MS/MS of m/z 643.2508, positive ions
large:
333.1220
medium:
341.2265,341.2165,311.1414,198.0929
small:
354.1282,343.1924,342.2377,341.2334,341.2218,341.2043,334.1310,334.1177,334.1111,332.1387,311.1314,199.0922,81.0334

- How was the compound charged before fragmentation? [2M+Na]+
- Provide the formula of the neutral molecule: C18H18N2O3
- From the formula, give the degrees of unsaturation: 11
- Propose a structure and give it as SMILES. CCN(Cc1ccco1)C(=O)Cn1ccc(=O)c2ccccc21
- Which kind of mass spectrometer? Bruker timsTOF Pro 2
- CE: 40 eV
- CCS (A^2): 256.9
